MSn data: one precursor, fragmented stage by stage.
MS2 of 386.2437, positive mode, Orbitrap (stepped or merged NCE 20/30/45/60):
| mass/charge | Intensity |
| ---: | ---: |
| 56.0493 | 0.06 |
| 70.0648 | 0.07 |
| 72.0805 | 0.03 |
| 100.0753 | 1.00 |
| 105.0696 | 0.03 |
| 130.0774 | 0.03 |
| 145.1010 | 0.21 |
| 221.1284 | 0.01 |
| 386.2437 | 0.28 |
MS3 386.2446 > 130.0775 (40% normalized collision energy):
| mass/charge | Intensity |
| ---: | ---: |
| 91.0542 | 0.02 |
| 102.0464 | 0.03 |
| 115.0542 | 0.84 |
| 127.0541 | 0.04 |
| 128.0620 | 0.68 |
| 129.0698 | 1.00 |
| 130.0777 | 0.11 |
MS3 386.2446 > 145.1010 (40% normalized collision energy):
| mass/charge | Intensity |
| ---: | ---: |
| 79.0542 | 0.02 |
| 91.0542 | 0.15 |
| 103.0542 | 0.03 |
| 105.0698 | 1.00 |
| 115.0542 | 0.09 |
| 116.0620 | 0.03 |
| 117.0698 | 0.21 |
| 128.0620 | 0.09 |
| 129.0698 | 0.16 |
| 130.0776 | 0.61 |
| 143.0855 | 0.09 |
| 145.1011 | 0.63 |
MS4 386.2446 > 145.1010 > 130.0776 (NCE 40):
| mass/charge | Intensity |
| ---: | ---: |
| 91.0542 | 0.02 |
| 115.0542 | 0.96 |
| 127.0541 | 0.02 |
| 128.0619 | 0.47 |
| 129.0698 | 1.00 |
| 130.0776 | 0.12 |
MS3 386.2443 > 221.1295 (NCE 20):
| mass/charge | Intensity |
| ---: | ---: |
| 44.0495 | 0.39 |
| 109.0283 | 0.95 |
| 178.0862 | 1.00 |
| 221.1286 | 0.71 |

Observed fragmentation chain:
C22H32N3O3+ -(C12H22N3O3)-> C10H10+
C22H32N3O3+ -(C11H19N3O3)-> C11H13+ -(CH3)-> C10H10+
C22H32N3O3+ -(C10H15NO)-> C12H17N2O2+
Q: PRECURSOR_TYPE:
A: [M+H]+
Q: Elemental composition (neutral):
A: C22H31N3O3
Q: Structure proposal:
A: c1c(C)cc(C)cc1C1(C(=O)N2CCN(C(=O)CN3CCOCC3)CC2)CC1
